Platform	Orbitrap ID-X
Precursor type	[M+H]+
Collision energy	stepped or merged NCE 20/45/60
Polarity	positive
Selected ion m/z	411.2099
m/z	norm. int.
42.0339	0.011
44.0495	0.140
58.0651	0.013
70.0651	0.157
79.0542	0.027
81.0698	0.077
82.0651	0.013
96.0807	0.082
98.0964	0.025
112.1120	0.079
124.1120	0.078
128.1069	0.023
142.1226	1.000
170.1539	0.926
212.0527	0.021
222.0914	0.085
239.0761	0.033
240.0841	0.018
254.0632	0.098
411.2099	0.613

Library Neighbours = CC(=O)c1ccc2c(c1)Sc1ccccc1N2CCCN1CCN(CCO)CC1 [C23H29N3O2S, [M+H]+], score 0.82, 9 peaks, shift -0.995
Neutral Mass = 410.2028
Formula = C24H30N2O2S
Name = Piperacetazine
Smiles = CC(=O)c1ccc2c(c1)N(CCCN1CCC(CCO)CC1)c1ccccc1S2
